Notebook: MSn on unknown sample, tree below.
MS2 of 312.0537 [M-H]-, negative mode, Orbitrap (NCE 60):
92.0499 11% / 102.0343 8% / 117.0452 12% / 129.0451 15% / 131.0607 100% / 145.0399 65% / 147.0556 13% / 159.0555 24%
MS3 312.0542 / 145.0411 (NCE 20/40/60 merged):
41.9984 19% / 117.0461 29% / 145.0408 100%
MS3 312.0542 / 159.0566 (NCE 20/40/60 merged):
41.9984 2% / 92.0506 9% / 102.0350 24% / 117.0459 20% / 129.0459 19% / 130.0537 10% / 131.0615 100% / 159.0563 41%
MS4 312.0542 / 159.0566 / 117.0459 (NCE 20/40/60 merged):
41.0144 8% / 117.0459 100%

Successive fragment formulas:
C16H11ClN3O2-, minus C8H6ClNO gives C8H5N2O-
C16H11ClN3O2-, minus C7H4ClNO gives C9H7N2O-, minus C2H2O gives C7H5N2-
formula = C16H12ClN3O2
smiles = c1ccc2ncc(=O)n(CC(=O)Nc3ccc(Cl)cc3)c2c1
